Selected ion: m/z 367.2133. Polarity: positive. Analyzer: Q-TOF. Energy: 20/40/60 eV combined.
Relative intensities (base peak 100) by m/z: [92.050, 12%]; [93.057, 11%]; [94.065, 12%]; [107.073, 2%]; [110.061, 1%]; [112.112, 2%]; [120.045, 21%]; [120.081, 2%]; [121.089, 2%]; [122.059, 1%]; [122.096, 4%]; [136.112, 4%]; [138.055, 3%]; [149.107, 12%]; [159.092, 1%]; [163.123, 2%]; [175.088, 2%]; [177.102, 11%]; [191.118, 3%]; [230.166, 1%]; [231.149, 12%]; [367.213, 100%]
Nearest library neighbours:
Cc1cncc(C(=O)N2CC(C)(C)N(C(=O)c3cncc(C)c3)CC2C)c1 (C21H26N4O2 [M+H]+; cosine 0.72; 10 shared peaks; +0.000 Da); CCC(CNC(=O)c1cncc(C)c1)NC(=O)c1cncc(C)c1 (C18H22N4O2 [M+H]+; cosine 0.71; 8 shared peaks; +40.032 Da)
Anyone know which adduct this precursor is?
[M+H]+
Formula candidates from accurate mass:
C21H26N4O2 (+1.2 ppm), C14H31N4O5P (+7.7 ppm), C19H25F3N4 (+7.9 ppm), C9H23F5N10 (+9.0 ppm); 42 CHNOPSFCl formulas within 10 ppm
What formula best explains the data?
C21H26N4O2
Which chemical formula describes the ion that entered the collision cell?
C21H27N4O2+
Give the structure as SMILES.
Cc1cc(C(=O)N2CC(C)(C)N(C(=O)c3ccnc(C)c3)CC2C)ccn1
